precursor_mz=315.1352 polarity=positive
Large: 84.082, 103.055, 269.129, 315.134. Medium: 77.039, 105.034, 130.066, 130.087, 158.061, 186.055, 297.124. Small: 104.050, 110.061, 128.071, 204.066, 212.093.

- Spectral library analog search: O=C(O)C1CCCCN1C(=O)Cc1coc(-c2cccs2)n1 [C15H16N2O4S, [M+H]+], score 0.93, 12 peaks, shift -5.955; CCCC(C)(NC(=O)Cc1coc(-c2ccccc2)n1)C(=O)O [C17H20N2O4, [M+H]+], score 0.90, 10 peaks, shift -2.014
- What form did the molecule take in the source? [M+H]+
- Possible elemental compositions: C8H23N6O3PS (-3.4 ppm), C17H18N2O4 (+4.0 ppm), C12H18F4N2O3 (+8.2 ppm), C12H27ClN2OS2 (+8.2 ppm), C17H21ClF2O (+9.6 ppm); 48 CHNOPSFCl formulas within 10 ppm
- Suggest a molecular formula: C17H18N2O4
- Peak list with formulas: 297.124 C17H17N2O3+, 269.129 C16H17N2O2+, 158.061 C10H8NO+, 130.087 C6H12NO2+, 130.066 C9H8N+, 105.034 C7H5O+, 84.082 C5H10N+, 77.039 C6H5+
- What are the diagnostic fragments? 84.082 = tetrahydropyridinium (piperidine type), 77.039 = phenyl
- Rings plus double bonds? 10
- What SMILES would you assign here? O=C(O)C1CCCCN1C(=O)Cc1coc(-c2ccccc2)n1
- Which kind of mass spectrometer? Bruker timsTOF Pro 2
- Energy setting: 20/40/60 eV combined
